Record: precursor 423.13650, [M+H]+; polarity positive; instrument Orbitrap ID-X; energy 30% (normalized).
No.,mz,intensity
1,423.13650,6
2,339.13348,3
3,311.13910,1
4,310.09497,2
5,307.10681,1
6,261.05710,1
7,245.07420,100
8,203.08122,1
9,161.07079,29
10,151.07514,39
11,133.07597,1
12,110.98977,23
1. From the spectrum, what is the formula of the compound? C23H22N2O4S
2. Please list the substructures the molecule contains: amide, methoxy, benzene ring, thiophene
3. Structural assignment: COc1ccc(CC(=O)Nc2ccc3c(c2)N(C(=O)c2cccs2)CC3)cc1OC
